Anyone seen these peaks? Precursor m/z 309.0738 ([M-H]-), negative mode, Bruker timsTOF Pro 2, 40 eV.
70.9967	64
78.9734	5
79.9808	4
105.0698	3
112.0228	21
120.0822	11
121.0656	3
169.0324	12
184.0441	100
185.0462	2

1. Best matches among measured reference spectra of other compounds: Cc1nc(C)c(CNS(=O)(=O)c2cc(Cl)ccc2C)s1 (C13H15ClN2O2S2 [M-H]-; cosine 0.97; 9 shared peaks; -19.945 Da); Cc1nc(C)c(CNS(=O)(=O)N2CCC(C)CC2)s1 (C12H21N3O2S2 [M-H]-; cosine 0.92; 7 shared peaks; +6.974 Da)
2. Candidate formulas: C14H18N2O2S2 (+0.3 ppm), C9H19ClN6S2 (+3.1 ppm), C11H20Cl2N4S (+8.1 ppm); 67 CHNOPSFCl formulas within 10 ppm
3. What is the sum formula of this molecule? C14H18N2O2S2
4. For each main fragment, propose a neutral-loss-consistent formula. 184.0441 C8H10NO2S-, 169.0324 C8H9O2S-, 112.0228 C5H6NS-
5. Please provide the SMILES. c1cc(C)cc(S(=O)(=O)NCc2sc(C)nc2C)c1C
